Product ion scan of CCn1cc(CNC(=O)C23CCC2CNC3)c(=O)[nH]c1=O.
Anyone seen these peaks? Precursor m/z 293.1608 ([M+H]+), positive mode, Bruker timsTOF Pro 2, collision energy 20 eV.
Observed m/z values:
293.162 100 C14H21N4O3+, 153.066 80 C7H9N2O2+, 141.103 49 C7H13N2O+, 96.081 19 C6H10N+, 124.076 7 C7H10NO+, 110.060 4 C6H8NO+
